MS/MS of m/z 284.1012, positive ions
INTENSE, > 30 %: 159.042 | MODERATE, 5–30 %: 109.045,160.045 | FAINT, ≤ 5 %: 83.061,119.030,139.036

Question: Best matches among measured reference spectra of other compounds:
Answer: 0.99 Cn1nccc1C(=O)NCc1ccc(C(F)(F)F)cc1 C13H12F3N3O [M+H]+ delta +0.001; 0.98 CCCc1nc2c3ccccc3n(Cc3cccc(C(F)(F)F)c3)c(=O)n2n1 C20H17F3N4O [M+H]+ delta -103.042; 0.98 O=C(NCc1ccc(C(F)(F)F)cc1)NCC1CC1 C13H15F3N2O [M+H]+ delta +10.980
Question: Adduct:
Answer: [M+H]+
Question: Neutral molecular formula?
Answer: C13H12F3N3O
Question: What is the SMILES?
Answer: n1c(C2CC2)noc1NCc1cccc(C(F)(F)F)c1
Question: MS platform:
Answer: Bruker timsTOF Pro 2
Question: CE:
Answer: 40 eV
Question: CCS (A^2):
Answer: 160.2
